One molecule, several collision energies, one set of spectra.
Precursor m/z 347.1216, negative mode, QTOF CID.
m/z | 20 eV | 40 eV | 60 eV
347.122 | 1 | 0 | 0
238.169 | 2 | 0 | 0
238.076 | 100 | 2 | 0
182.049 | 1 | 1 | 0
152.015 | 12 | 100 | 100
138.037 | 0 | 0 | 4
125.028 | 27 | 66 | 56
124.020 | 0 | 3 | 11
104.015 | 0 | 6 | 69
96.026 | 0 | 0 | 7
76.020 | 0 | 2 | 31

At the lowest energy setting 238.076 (C11H11FN2O3-) is the base peak; at the highest, 152.015 (C7H3FNO2-) is.
Q: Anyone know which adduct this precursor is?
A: [M-H]-
Q: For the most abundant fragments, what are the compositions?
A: 238.076 C11H11FN2O3-; 152.015 C7H3FNO2-; 125.028 C6H4FNO-; 124.020 C6H3FNO-; 104.015 C6H2NO-
Q: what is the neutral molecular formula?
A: C18H18F2N2O3
Q: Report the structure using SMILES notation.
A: CCC(=O)NCC(=O)Nc1ccc(OCc2cccc(F)c2)c(F)c1
